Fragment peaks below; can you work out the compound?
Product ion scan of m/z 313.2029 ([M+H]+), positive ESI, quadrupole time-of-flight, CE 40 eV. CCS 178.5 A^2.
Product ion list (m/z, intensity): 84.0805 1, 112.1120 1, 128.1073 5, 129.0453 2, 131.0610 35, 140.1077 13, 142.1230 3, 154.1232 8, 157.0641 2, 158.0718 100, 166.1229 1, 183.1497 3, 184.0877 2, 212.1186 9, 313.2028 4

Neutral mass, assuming [M+H]+: 313.2029 - 1.0073 = 312.1956 Da.
Searched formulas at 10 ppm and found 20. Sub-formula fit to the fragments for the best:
C18H24N4O +2.0 ppm, 100%
C8H22F2N10O +3.2 ppm, 25%
C16H29N2O2P -3.3 ppm, 79%
C17H29ClN2O -3.9 ppm, 79%
C11H21FN10 +6.9 ppm, 44%
best_formula=C18H24N4O ppm_error=+2.0 rdbe=9
Fragments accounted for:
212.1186 C13H14N3+, loss of C5H11NO
183.1497 C10H19N2O+, loss of C8H6N2
158.0718 C9H8N3+, loss of C9H17NO
154.1232 C9H16NO+, loss of C9H9N3
140.1077 C8H14NO+, loss of C10H11N3
131.0610 C8H7N2+, loss of C10H18N2O
128.1073 C7H14NO+, loss of C11H11N3
Fragment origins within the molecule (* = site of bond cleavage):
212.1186 *C1CCN(c2ncnc3ccccc23)CC1
183.1497 *N1CCC(N2CCOC(C)C2)CC1
131.0610 *c1ncnc2ccccc12
Output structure CC1CN(C2CCN(c3ncnc4ccccc34)CC2)CCO1, formula C18H24N4O.
